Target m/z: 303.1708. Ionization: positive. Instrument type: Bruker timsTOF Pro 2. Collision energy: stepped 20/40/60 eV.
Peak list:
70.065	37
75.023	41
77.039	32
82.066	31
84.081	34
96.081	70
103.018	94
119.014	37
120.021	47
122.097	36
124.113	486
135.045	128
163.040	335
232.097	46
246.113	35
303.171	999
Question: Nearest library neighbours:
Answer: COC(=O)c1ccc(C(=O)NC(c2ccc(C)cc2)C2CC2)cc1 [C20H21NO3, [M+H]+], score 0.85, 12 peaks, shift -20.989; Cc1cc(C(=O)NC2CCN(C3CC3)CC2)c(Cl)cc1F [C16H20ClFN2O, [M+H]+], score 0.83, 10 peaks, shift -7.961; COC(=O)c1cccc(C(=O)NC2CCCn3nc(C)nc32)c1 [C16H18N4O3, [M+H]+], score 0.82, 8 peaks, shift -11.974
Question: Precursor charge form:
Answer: [M+H]+
Question: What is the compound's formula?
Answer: C17H22N2O3
Question: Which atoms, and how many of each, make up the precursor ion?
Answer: C17H23N2O3+
Question: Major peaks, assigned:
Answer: 163.040 C9H7O3+; 135.045 C8H7O2+; 124.113 C8H14N+; 103.018 C7H3O+; 96.081 C6H10N+
Question: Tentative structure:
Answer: COC(=O)c1ccc(C(=O)NC2CCN(C3CC3)CC2)cc1
